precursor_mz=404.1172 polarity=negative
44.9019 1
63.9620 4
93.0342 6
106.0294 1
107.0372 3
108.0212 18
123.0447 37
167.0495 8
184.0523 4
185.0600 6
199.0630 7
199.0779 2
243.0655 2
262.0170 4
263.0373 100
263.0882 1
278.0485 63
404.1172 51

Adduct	[M-H]-
Candidate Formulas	C20H23NO6S (-0.3 ppm), C11H25FN5O6PS (-0.6 ppm), C12H26F2N5O2PS2 (+2.8 ppm), C11H22F3N7O2S2 (+4.0 ppm), C15H17FN9O2P (+4.4 ppm); 75 CHNOPSFCl formulas within 5 ppm
Formula	C20H23NO6S
Fragments	278.0485 C13H12NO4S-, 263.0373 C13H11O4S-, 123.0447 C7H7O2-
Smiles	COc1ccccc1Oc1ccc(S(=O)(=O)NC2(C(=O)O)CCCCC2)cc1
Instrument	Orbitrap ID-X
Collision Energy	stepped or merged NCE 20/30/60
